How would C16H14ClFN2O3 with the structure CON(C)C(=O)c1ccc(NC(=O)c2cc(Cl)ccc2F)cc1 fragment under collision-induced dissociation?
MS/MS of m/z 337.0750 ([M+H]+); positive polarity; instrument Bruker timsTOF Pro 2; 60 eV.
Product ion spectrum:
74.0155:28[C6H2+] 108.9844:134[C6H2Cl+] 121.0297:38 128.9909:999[C6H3ClF+] 156.9857:975[C7H3ClFO+]
CCS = 179.9
